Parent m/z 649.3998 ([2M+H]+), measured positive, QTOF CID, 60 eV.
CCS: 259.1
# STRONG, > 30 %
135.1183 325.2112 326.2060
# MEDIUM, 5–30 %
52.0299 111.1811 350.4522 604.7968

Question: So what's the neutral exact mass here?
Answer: 324.1950
Question: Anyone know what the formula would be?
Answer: C19H24N4O
Question: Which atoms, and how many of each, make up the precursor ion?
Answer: C38H49N8O2+
Question: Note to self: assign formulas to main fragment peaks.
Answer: 135.1183 C10H15+
Question: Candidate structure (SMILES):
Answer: C(=O)(c1cncnc1C)N(CCC#N)C12CC3CC(CC(C3)C1)C2
